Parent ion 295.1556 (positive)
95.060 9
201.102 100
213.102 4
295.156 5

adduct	[M+H]+
candidate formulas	C17H18N4O (+0.9 ppm), C17H26S2 (+2.5 ppm), C9H22N6O3S (+3.1 ppm); 9 CHNOPSFCl formulas within 5 ppm
formula	C17H18N4O
fragments	213.102 C13H13N2O+, 201.102 C12H13N2O+, 95.060 C5H7N2+
smiles	c12c(c3ccccc3n1C)C(=O)N(Cc1nc[nH]c1C)CC2
name	alosetron
instrument	Orbitrap ID-X
collision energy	20% (normalized)
